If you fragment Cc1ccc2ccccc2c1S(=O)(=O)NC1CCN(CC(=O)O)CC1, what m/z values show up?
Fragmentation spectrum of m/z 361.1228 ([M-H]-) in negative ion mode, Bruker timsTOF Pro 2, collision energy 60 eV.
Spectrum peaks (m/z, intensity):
63.963 0.12 O2S-
111.093 0.18 C6H11N2-
141.071 1.00 C11H9-
156.082 0.53
157.066 0.19
159.027 0.48 C10H7S-
166.067 0.24
180.082 0.15
182.099 0.06
187.023 0.86 C11H7OS-
192.082 0.06
220.043 0.12 C11H10NO2S-
Ion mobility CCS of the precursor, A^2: 182.9
